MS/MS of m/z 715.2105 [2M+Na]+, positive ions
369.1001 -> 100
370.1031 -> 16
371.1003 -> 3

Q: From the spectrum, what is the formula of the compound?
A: C16H18N4O3S
Q: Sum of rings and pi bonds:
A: 10
Q: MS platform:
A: Bruker timsTOF Pro 2
Q: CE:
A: 40 eV
Q: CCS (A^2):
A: 255.3
